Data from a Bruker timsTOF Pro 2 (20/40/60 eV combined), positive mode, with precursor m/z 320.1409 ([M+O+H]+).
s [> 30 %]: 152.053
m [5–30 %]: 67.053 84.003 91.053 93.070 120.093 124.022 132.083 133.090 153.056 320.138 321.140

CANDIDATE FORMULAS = C16H18FN3O2 (+1.3 ppm), C15H23ClFNO2 (-4.7 ppm), C9H23F2N5S2 (+8.0 ppm), C10H23ClFN3O4 (+8.6 ppm); 28 CHNOPSFCl formulas within 10 ppm
FORMULA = C16H18FN3O2
RDBE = 9
GROUPS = amide, alcohol, benzene ring, pyrazole, aryl fluoride
SMILES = Cn1nc(C2CC2)cc1C(=O)NCc1ccc(CO)c(F)c1
